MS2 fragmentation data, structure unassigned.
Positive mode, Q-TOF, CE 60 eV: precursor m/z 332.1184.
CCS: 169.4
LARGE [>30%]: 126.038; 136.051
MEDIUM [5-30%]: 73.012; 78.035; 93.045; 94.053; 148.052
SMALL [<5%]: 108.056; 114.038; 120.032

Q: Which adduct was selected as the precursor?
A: [M+H]+
Q: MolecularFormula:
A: C15H17N5O2S
Q: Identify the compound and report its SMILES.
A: Cc1csc(CCNC(=O)CCn2nc3ccccn3c2=O)n1
